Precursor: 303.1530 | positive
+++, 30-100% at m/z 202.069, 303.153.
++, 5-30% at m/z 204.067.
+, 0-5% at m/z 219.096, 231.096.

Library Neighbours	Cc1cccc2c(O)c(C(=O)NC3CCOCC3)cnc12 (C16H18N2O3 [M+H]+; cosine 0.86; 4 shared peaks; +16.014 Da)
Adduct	[M+H]+
Candidate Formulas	C17H22N2OS (+1.5 ppm), C9H18N8O4 (+2.1 ppm), C14H23FN2O2S (-2.3 ppm), C7H23FN8S2 (-4.6 ppm), C12H22F4N2S (+5.8 ppm); 33 CHNOPSFCl formulas within 10 ppm
Formula	C17H22N2OS
Fragments	231.096 C13H15N2S+, 202.069 C12H12NS+
Rdbe	8
Smiles	c1ccc(CCc2nc(CNC3CCOCC3)cs2)cc1
Instrument	Bruker timsTOF Pro 2
Collision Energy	20 eV
Ccs	167.5
